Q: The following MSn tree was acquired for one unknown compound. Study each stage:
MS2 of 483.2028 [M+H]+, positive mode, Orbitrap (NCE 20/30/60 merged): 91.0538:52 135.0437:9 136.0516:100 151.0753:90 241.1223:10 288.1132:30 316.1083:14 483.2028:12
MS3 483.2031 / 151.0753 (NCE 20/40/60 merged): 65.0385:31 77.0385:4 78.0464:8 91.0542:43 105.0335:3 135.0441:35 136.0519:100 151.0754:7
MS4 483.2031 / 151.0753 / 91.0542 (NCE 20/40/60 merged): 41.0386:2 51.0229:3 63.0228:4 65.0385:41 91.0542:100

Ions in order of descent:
C28H27N4O4+, minus C19H16N4O2 gives C9H11O2+, minus C2H4O2 gives C7H7+
Which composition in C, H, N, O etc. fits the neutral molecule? C28H26N4O4. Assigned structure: COc1cccc(CNC(=O)Cn2c3ccccc3c3ncn(Cc4ccccc4)c(=O)c32)c1OC.
